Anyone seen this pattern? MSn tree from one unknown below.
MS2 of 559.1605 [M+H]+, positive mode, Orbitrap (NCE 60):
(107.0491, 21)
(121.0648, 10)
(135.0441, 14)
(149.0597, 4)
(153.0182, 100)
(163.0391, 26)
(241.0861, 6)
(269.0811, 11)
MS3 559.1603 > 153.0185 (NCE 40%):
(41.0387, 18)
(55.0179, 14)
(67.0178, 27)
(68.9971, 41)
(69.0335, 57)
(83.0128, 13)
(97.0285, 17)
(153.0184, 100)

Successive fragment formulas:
C31H27O10+ -(C24H22O6)-> C7H5O4+
formula: C31H26O10
smiles: COc1ccc(C2Oc3cc(O)cc(O)c3C(=O)C2c2c(O)cc3c(c2O)CC(O)C(c2ccc(O)cc2)O3)cc1
